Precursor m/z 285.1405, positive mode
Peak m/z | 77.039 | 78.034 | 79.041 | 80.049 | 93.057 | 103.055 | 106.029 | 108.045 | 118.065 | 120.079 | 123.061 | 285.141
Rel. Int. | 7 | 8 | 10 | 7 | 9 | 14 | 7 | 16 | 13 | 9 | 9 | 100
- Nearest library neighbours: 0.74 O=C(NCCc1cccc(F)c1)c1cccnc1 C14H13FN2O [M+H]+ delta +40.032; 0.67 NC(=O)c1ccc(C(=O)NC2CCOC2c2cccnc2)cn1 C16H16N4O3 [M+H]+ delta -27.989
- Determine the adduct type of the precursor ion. [M+H]+
- Empirical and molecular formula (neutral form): C17H17FN2O
- Main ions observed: 123.061 C8H8F+, 118.065 C8H8N+, 108.045 C6H6NO+, 103.055 C8H7+, 93.057 C6H7N+, 80.049 C5H6N+, 79.041 C5H5N+, 77.039 C6H5+
- Sum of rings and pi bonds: 10
- Functional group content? amide, benzene ring, pyridine, aryl fluoride
- Give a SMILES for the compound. O=C(c1cccnc1)N(CCc1cccc(F)c1)C1CC1
- Compound: N-cyclopropyl-N-[2-(3-fluorophenyl)ethyl]pyridine-3-carboxamide
- MS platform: Bruker timsTOF Pro 2
- Collision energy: stepped 20/40/60 eV
- CCS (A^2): 164.2
